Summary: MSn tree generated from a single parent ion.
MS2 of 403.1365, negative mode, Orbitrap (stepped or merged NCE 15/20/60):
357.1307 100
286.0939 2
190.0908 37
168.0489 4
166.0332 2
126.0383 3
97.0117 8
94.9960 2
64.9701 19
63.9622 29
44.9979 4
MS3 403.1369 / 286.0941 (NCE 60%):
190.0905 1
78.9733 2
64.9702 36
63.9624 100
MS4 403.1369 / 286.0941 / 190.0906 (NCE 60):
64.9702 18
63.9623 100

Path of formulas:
C17H27N2O5S2-, minus C4H7NO3 gives C13H20NO2S2-, minus C5H4S gives C8H16NO2S-
In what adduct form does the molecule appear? [M+HCOO]-. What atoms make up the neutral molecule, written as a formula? C16H26N2O3S2. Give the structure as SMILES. CC(=O)NCCc1ccc(S(=O)(=O)NC2CCCCCCC2)s1.
